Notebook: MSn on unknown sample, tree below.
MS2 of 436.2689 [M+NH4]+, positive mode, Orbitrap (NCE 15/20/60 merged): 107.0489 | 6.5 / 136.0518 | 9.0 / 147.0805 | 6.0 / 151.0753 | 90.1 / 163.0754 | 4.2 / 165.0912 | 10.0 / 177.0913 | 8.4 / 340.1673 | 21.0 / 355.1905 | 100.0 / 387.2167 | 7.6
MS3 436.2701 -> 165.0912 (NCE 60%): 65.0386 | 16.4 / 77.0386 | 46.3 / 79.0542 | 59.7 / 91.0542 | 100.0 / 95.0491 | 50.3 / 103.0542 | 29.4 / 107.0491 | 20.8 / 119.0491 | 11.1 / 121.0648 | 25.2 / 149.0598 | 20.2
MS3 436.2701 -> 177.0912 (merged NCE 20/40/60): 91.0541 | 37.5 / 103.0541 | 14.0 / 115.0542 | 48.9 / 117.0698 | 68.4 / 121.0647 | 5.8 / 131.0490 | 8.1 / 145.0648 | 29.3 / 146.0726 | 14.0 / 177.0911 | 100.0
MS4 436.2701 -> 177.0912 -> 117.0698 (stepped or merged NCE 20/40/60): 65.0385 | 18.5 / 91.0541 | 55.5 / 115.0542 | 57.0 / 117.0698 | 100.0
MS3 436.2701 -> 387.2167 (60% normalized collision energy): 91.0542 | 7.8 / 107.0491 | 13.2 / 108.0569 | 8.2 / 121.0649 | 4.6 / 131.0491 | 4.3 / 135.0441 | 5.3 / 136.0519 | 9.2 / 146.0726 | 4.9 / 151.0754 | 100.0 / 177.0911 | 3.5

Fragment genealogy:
C24H38NO6+ -(C14H25NO4)-> C10H13O2+
C24H38NO6+ -(C13H25NO4)-> C11H13O2+ -(C2H4O2)-> C9H9+
C24H38NO6+ -(CH7NO)-> C23H31O5+
Formula	C24H34O6
Np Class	Shikimates and Phenylpropanoids / Lignans / Dibenzylbutane lignans
Smiles	COCC(Cc1ccc(OC)c(OC)c1)C(COC)Cc1ccc(OC)c(OC)c1
Name	Phyllanthin
